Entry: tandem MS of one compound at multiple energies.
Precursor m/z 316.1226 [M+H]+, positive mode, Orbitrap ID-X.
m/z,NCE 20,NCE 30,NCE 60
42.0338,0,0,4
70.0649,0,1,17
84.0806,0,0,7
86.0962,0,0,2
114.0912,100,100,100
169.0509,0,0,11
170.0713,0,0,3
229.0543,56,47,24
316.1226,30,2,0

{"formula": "C15H17N5OS", "smiles": "c1ccc2[nH]c3nc(SCCN4CCOCC4)nnc3c2c1", "name": "3-[(2-morpholin-4-ylethyl)thio]-5H-[1,2,4]triazino[5,6-b]indole"}
